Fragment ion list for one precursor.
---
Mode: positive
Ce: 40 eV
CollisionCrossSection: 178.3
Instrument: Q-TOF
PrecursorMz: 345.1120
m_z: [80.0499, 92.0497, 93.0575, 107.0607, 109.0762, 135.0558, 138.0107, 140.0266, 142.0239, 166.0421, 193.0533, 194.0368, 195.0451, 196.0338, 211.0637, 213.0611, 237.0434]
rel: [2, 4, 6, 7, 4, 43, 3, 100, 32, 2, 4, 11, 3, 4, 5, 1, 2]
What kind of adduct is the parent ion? [M+H]+
Computed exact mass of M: 344.1040
The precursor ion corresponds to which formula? C17H18ClN4O2+
Which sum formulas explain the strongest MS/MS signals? 194.0368 C10H9ClNO+, 140.0266 C7H7ClN+, 135.0558 C7H7N2O+
How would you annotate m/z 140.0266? C7H7ClN+
Which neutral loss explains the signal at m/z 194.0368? C7H9N3O
What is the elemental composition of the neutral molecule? C17H17ClN4O2
IHD? 11
Which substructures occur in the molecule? lactam; urea; benzene ring; pyridine; aryl chloride
Report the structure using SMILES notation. O=C(NCc1ccncc1)NC1CCN(c2ccc(Cl)cc2)C1=O
